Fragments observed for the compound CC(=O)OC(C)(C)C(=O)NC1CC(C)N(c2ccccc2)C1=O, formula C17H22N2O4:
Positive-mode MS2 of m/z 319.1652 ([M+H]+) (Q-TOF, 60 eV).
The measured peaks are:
<peaks>
77.039 (14)
104.050 (6)
118.066 (30)
120.081 (100)
130.066 (9)
131.073 (12)
146.097 (9)
174.092 (11)
</peaks>
CCS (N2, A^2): 173.4
